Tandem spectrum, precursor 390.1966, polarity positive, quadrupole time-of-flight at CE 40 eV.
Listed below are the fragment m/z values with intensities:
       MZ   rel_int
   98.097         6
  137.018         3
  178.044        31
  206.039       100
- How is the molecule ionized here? [M+H]+
- Neutral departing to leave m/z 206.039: C10H20N2O
- Which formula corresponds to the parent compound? C19H27N5O2S
- Functional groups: amide; tertiary amine; piperidine; pyrazole; thiazole
- SMILES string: O1CCC(CN2CCC(NC(=O)c3sc(-c4cnn(C)c4)nc3C)CC2)C1
